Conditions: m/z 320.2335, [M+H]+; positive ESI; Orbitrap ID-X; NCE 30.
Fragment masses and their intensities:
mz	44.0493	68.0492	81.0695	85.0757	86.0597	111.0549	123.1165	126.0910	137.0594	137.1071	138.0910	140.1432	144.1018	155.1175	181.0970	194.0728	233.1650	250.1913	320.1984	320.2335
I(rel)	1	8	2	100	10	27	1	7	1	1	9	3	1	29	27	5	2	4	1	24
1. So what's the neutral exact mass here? 319.2260
2. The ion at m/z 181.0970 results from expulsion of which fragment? C9H17N
3. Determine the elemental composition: C18H29N3O2
4. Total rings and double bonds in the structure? 6
5. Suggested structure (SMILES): CCCc1nc(C)c(CNC(=O)NC2CC2C2CCCCC2)o1
